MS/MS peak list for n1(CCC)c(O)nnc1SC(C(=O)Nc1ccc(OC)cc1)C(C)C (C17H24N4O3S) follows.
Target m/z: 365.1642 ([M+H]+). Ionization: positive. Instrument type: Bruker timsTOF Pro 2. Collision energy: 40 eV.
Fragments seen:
83.0499	11
95.0497	4
118.0074	39
122.0606	100
124.0765	4
150.0556	5
160.0545	27
164.1078	4
172.0544	91
174.0917	4
178.1234	5
188.1077	4
200.0498	10
206.1182	4
214.1015	48
242.0965	13
CCS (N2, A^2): 190.6
